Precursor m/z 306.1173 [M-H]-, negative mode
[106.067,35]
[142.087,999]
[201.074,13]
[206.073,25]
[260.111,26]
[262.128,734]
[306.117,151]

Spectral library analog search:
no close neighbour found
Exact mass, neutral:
307.1242
Formulas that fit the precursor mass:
C16H21NO3S (+1.2 ppm), C11H16F3N5O2 (-3.4 ppm), C11H22ClN5OS (+4.0 ppm), C13H19F2NO5 (+4.7 ppm), C10H21ClF3N3O2 (-9.3 ppm); 33 CHNOPSFCl formulas within 10 ppm
Assigned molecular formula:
C16H21NO3S
Which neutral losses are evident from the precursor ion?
CO2 (carbon dioxide) to 262.128
Please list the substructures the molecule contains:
carboxylic acid; amide; piperidine; thiophene
Inferred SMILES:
CC1CC(C(=O)O)CCN1C(=O)C1CCCc2sccc21
Putative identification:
rac-(2R,4R)-2-methyl-1-(4,5,6,7-tetrahydro-1-benzothiophene-4-carbonyl)piperidine-4-carboxylic acid
MS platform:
Bruker timsTOF Pro 2
CE:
40 eV
Collision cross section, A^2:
180.6
